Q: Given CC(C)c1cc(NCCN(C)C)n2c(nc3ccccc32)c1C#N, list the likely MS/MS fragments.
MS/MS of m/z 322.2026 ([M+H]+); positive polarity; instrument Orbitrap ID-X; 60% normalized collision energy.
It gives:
42.0338 33 C2H4N+
44.0494 59 C2H6N+
70.0650 69 C4H8N+
72.0806 999 C4H10N+
91.0538 28
125.0705 390
134.0708 53
147.0787 48
162.1021 78
209.0949 33
233.0824 30 C14H9N4+
234.0904 27 C14H10N4+
235.0991 24 C14H11N4+
261.1137 216 C16H13N4+
262.1215 132 C16H14N4+
277.1453 138 C17H17N4+
